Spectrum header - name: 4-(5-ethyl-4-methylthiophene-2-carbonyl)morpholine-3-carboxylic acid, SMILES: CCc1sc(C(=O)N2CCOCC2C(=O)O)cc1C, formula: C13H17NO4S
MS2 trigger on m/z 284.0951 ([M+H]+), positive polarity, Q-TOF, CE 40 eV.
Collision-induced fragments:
{"peak_list": [[81.070, 2.6], [91.054, 7.9], [110.019, 7.6, "C6H6S+"], [138.014, 11.5, "C7H6OS+"], [142.006, 3.7], [153.037, 100.0, "C8H9OS+"], [155.033, 4.4]]}
CCS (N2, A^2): 163.5
